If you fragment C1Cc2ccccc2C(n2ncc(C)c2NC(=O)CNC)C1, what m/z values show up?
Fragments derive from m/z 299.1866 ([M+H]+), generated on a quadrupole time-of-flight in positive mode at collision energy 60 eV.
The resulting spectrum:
mass/charge    RA [%]
-----------------------------
131.086        38
129.070        2
116.063        14
115.055        7
98.071         31
91.055         100
83.049         2
